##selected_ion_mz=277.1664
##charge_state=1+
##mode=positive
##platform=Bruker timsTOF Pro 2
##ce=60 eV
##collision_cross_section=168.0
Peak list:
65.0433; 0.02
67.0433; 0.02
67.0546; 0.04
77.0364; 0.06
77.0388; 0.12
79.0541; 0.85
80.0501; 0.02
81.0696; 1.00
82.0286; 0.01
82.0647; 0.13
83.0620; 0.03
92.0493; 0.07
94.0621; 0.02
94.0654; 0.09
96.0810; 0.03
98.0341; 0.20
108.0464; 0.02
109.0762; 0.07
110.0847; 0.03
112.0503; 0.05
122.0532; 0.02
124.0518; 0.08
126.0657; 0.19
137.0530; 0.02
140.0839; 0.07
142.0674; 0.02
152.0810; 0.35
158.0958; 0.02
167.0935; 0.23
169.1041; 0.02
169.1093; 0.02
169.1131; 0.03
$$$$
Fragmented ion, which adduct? [M+H]+
Which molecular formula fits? C14H20N4O2
Suggested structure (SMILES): O=C(C1CC2CC2C1)N1CCC(c2nc(=O)[nH][nH]2)CC1
